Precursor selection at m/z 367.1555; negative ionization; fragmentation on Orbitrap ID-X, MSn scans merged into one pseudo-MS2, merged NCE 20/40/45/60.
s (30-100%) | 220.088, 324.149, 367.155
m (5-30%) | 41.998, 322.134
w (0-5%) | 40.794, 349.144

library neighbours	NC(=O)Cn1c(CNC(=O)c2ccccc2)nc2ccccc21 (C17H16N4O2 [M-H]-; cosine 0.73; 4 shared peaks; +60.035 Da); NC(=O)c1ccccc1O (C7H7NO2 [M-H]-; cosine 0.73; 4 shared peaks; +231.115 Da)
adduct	[M-H]-
candidate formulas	C16H17FN10 (+1.7 ppm), C23H20N4O (-2.5 ppm), C12H25FN6O4S (-3.9 ppm); 33 CHNOPSFCl formulas within 5 ppm
formula	C23H20N4O
fragments	324.149 C22H18N3-, 220.088 C14H10N3-, 41.998 CNO-
diagnostic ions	41.998 = cyanate
rdbe	16
smiles	Cc1ccc(Nc2c(C(N)=O)cnc3cc(-c4ccncc4)ccc23)cc1C
name	cFMS Receptor Inhibitor II
